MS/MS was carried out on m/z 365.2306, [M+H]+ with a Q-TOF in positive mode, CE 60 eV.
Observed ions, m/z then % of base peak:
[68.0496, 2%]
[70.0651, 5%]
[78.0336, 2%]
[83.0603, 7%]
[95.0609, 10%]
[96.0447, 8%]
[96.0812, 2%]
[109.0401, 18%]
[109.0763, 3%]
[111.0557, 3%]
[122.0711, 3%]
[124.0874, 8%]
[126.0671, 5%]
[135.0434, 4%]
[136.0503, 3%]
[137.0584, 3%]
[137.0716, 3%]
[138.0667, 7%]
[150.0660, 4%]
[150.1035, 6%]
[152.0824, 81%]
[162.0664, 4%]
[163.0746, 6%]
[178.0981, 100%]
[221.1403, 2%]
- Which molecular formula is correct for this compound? C17H28N6O3
- Detected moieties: amide; methoxy; tertiary amine; aniline nitrogen; urea; piperazine; pyrimidine
- Report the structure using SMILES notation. COc1ccnc(N2CCN(C(C)C(=O)NC(=O)NC(C)(C)C)CC2)n1
